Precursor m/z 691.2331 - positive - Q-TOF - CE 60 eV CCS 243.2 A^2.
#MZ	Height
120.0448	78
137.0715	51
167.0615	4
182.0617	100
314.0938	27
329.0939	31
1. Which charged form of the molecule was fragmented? [2M+H]+
2. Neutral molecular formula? C17H16FN3O4
3. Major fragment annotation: 314.0938 C16H13FN3O3+, 182.0617 C9H9FNO2+, 167.0615 C8H8FN2O+, 137.0715 C7H9N2O+, 120.0448 C7H6NO+
4. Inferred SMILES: COC(=O)c1ccc(F)c(NCC(=O)Nc2ccc(C(N)=O)cc2)c1
